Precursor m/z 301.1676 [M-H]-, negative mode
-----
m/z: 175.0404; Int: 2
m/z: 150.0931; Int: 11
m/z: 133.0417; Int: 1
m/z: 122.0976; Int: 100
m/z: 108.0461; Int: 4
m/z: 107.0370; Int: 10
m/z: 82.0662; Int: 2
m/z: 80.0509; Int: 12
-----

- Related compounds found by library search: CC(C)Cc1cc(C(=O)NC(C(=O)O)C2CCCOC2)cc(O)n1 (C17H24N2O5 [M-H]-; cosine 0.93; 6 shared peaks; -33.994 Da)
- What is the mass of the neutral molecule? 302.1743
- Which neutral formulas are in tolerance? C9H22N10S (-0.3 ppm), C8H24ClFN8O (+1.0 ppm), C16H22N4O2 (+2.0 ppm), C11H23ClN8 (+4.8 ppm), C13H26N4O2S (-9.2 ppm); 15 CHNOPSFCl formulas within 10 ppm
- Based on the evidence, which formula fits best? C16H22N4O2
- Structure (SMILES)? n1(C)nc(C)c(C)c1NC(=O)c1cc(O)nc(CC(C)C)c1
- Which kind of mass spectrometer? Bruker timsTOF Pro 2
- CE: 60 eV
